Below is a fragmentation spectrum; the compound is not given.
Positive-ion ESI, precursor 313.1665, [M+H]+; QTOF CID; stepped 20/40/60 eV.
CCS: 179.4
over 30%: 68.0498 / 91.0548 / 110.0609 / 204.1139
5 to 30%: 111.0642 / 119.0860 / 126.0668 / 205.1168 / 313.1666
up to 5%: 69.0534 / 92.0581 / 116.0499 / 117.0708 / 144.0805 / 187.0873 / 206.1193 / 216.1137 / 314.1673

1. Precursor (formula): C17H21N4O2+
2. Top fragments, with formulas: 204.1139 C11H14N3O+, 126.0668 C5H8N3O+, 119.0860 C9H11+, 110.0609 C6H8NO+, 91.0548 C7H7+, 68.0498 C4H6N+
3. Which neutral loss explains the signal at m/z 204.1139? C6H7NO
4. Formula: C17H20N4O2
5. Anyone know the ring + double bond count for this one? 10
6. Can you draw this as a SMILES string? CCC(c1ccccc1)c1nnc(NCc2c(C)noc2C)o1
